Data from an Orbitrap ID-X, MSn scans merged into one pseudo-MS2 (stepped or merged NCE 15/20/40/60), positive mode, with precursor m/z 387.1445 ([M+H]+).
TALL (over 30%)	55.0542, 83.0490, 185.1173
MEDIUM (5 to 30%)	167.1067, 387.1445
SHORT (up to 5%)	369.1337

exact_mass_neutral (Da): 386.1366
What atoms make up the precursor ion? C21H23O7+
Fragmentation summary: 369.1337 C21H21O6+; 185.1173 C10H17O3+; 167.1067 C10H15O2+; 83.0490 C5H7O+; 55.0542 C4H7+
Assignment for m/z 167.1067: C10H15O2+
Losses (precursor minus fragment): H2O (water) to 369.1337
Assigned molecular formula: C21H22O7
Calc. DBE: 11
Based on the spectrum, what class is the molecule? Coumarins and derivatives / Furanocoumarins
What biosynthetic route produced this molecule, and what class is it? Shikimates and Phenylpropanoids / Coumarins / Furocoumarins
Detected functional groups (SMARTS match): ester, alcohol, benzene ring, furan
Which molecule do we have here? Ostruthol
Molecular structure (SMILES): CC=C(C)C(=O)OC(COc1c2ccoc2cc2oc(=O)ccc12)C(C)(C)O
